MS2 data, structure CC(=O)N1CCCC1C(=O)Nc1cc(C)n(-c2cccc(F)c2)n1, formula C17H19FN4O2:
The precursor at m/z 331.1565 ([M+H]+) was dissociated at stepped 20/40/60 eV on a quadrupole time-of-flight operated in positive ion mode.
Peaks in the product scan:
70.0657 38 C4H8N+
112.0762 100 C6H10NO+
140.0713 55 C7H10NO2+
192.0942 12 C10H11FN3+
216.0942 8 C12H11FN3+
313.1473 14 C17H18FN4O+
331.1580 29 C17H20FN4O2+
